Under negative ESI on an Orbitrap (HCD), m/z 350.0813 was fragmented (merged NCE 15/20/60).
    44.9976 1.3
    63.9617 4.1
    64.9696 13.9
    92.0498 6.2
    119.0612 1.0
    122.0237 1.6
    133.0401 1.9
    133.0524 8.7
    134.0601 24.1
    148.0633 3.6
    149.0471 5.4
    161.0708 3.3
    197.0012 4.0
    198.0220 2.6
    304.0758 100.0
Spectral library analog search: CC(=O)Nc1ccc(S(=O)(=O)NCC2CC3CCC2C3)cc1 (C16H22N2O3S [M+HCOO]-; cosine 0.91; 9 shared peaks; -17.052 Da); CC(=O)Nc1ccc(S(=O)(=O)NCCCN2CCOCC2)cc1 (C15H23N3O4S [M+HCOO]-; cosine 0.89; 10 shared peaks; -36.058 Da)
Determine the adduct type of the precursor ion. [M+HCOO]-
Provide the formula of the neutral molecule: C14H15N3O3S
Looking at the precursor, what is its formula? C15H16N3O5S-
Structure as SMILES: CC(=O)Nc1ccc(S(=O)(=O)NCc2cccnc2)cc1
What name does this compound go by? N-(4-{[(3-pyridinylmethyl)amino]sulfonyl}phenyl)acetamide
